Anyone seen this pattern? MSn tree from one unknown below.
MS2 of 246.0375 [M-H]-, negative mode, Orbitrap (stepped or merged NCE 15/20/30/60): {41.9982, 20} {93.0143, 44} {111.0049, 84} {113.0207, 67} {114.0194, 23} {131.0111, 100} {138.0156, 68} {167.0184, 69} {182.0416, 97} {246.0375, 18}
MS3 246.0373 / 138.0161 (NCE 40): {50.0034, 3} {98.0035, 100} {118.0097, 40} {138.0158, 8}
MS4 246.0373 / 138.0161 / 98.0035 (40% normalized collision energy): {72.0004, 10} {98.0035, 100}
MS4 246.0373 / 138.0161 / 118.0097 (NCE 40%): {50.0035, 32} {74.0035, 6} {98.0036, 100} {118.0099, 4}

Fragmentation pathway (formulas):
C10H7F3NO3-, minus C3H5FO3 gives C7H2F2N-, minus F2H2 gives C7N-
C10H7F3NO3-, minus C3H5FO3 gives C7H2F2N-, minus FH gives C7HFN-
FORMULA: C10H8F3NO3
SMILES: CC(NC(=O)c1ccc(F)c(F)c1F)C(=O)O
